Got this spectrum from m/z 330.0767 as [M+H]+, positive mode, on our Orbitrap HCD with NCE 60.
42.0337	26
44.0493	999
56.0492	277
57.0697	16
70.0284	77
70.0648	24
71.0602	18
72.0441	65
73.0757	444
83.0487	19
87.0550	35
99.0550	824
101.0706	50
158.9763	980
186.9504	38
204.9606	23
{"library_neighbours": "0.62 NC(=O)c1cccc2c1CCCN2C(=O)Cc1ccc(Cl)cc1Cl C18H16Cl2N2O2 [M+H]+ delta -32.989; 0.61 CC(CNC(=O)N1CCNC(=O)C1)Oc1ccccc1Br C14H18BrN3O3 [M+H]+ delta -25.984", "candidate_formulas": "C14H17Cl2N3O2 (-1.1 ppm), C9H13F6NO5 (-1.1 ppm), C9H14ClF2N5O4 (-2.5 ppm), C12H15N3O6S (+3.9 ppm), C12H15F4NO3S (-4.4 ppm); 39 CHNOPSFCl formulas within 5 ppm", "formula": "C14H17Cl2N3O2", "precursor_ion": "C14H18Cl2N3O2+", "fragments": "158.9763 C7H5Cl2+, 101.0706 C4H9N2O+, 99.0550 C4H7N2O+, 73.0757 C3H9N2+, 72.0441 C3H6NO+, 70.0284 C3H4NO+, 56.0492 C3H6N+, 44.0493 C2H6N+", "rdbe": "7", "smiles": "CC(Cc1ccc(Cl)cc1Cl)NC(=O)N1CCNC(=O)C1"}
